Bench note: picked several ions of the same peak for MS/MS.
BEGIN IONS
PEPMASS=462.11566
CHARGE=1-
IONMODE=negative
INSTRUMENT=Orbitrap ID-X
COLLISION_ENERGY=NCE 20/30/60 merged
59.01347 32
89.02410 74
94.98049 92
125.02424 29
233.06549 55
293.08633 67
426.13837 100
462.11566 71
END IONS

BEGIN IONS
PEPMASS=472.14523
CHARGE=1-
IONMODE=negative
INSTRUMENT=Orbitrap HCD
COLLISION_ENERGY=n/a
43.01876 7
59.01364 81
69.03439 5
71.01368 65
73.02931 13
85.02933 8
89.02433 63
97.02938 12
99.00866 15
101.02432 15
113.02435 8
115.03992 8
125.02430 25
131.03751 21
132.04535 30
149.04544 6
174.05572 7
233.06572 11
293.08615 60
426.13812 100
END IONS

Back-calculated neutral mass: 427.1463 from 462.11566 as [M+Cl]-, 427.1470 from 472.14523 as [M+HCOO]-.
Q: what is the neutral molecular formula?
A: C19H25NO10
Q: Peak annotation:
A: from the [M+Cl]- precursor, 426.13837 C19H24NO10-, 293.08633 C11H17O9-, 233.06549 C9H13O7-, 89.02410 C3H5O3-, 59.01347 C2H3O2-
Q: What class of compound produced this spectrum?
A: Carbohydrates and carbohydrate conjugates
Q: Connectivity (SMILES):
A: OCC1(O)COC(OCC2OC(Oc3c[nH]c4ccccc34)C(O)C(O)C2O)C1O
